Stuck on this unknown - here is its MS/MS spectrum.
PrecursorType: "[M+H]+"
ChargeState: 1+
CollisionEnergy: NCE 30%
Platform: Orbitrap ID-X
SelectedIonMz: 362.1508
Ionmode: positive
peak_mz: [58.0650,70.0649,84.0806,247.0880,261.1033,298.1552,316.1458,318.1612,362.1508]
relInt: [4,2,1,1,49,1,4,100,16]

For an [M+H]+ ion, the uncharged species has mass 362.1508 - 1.0073 = 361.1435 Da.
Formula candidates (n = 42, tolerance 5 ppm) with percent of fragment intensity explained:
C11H28N3O6PS -0.3 ppm, 100%
C18H20FN3O4 -0.7 ppm, 100%
C19H24NO4P -2.1 ppm, 100%
C20H24ClNO3 -2.6 ppm, 100%
Both C18H20FN3O4 and C19H24NO4P account for the product ions equally. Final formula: C18H20FN3O4 (-0.7 ppm, RDBE 10).
Fragments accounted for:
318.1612 C17H21FN3O2+, loss of carbon dioxide (CO2)
316.1458 C17H19FN3O2+, loss of formic acid (or H2O + CO) (CH2O2)
261.1033 C14H14FN2O2+, loss of C4H7NO2
58.0650 C3H8N+, loss of C15H13FN2O4
Rough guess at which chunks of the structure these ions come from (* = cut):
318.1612 *c1cn2c3c(c(N4CCN(C)CC4)c(F)cc3c1=O)OCC2C
316.1458 *c1cn2c3c(c(N4CCN(C)CC4)c(F)cc3c1=O)OCC2C
Matched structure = Levofloxacin, C18H20FN3O4, CC1COc2c(N3CCN(C)CC3)c(F)cc3c(=O)c(C(=O)O)cn1c23
Which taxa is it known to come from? Streptomyces hygroscopicus
